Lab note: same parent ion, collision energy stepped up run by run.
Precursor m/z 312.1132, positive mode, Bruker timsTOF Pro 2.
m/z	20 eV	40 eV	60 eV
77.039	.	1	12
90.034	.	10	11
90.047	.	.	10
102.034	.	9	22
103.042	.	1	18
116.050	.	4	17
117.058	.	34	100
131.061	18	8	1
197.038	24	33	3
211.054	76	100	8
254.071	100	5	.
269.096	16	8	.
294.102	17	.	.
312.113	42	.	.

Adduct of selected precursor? [M+H]+. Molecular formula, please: C12H17N5O3S. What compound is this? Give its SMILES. CC(CO)N(C)S(=O)(=O)c1cccc(-c2nnnn2C)c1.
